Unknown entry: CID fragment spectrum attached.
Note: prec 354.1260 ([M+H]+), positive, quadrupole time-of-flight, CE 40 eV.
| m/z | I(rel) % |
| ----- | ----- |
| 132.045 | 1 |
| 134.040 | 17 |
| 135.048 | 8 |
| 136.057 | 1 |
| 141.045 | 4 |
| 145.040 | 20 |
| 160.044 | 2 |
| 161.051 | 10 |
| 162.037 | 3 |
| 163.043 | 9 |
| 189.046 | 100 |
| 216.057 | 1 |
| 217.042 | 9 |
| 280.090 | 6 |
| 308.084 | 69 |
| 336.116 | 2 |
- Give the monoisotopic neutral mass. 353.1176
- Can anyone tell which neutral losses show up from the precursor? C2H6O (ethanol) to 308.084; C3H6O2 (C3H6O2 (methyl acetate or propionic acid)) to 280.090
- Predicted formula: C19H16FN3O3
- Rings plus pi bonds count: 13
- What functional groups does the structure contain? amide, benzene ring, aryl fluoride
- Assigned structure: CCOc1ccccc1NC(=O)c1nn(-c2ccc(F)cc2)ccc1=O
